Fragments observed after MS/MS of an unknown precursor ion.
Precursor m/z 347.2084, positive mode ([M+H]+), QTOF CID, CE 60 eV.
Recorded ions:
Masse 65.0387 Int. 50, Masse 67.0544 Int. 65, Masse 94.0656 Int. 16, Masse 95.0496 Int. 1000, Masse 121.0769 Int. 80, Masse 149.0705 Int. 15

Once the [M+H]+ adduct is accounted for, M = 347.2084 - 1.0073 = 346.2011 Da.
28 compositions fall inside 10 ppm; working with C18H26N4O3 (+1.8 ppm; RDBE 8).
The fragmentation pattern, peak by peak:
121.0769 C7H9N2+, loss of C11H18N2O3
95.0496 C6H7O+, loss of C12H20N4O2
67.0544 C5H7+, loss of C13H20N4O3
65.0387 C5H5+, loss of C13H22N4O3
Matched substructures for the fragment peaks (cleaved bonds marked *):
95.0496 *Cc1occc1C
Note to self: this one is o1ccc(C)c1CNCC1CC(=O)N(CCOC)C1c1cnn(C)c1, C18H26N4O3.
Note: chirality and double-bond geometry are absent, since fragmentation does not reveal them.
